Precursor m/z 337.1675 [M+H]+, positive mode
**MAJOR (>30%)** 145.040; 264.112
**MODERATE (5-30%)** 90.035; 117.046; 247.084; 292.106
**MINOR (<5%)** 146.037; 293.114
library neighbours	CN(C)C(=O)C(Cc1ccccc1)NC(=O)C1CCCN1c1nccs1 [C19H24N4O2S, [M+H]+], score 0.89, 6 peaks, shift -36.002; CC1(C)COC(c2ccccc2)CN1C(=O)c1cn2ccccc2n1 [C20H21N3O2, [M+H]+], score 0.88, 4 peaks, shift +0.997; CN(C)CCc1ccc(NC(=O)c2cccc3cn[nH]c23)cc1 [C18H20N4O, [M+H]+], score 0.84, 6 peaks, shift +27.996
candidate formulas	C8H23ClF2N8O2 (+0.5 ppm), C11H24F4N4OS (-1.4 ppm), C11H22ClFN8O (+3.9 ppm), C19H20N4O2 (+4.8 ppm), C12H17FN10O (+9.3 ppm); 41 CHNOPSFCl formulas within 10 ppm
formula	C19H20N4O2
fragments	293.114 C17H15N3O2+; 292.106 C17H14N3O2+; 264.112 C16H14N3O+; 247.084 C16H11N2O+; 145.040 C8H5N2O+; 117.046 C7H5N2+
neutral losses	C2H7N (dimethylamine or ethylamine) to 292.106
groups	amide, benzene ring, pyrazole
smiles	c1(CC(NC(=O)c2cccc3cn[nH]c23)C(=O)N(C)C)ccccc1
instrument	Bruker timsTOF Pro 2
collision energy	stepped 20/40/60 eV
ccs	177.0
